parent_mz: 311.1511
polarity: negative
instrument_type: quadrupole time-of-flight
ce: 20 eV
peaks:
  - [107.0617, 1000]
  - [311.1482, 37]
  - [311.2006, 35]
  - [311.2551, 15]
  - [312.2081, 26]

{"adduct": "[M-H]-", "neutral_mass": "312.1586", "formula": "C17H20N4O2", "fragments": "107.0617 C6H7N2-", "rdbe": "10", "smiles": "c1(C)cncc(NC(=O)NC2CCCOC2c2ccncc2)c1"}
